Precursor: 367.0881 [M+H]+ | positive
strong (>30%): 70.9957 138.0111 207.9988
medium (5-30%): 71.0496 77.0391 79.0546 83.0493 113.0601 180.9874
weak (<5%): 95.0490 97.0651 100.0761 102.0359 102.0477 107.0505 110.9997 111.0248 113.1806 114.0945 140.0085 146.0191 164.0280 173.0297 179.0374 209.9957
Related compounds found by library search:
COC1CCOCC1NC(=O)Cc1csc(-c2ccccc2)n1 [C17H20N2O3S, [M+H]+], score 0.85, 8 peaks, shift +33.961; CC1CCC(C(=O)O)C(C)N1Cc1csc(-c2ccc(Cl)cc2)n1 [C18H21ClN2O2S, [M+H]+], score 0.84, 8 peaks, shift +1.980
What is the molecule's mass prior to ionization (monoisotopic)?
366.0805
Candidate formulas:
C16H11FN8S (-0.9 ppm), C17H19ClN2O3S (+0.9 ppm), C11H14F3N6O3P (-2.4 ppm), C13H17F3N4OS2 (+3.4 ppm), C10H13ClF6N6 (+3.8 ppm); 153 CHNOPSFCl formulas within 10 ppm
Elemental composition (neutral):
C17H19ClN2O3S
Q: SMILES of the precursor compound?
O=C(O)CC1(NCc2csc(-c3ccc(Cl)cc3)n2)CCOCC1
Record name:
2-[4-({[2-(4-chlorophenyl)-1,3-thiazol-4-yl]methyl}amino)oxan-4-yl]acetic acid
MS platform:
Bruker timsTOF Pro 2
Energy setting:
60 eV
Collision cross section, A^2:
187.6
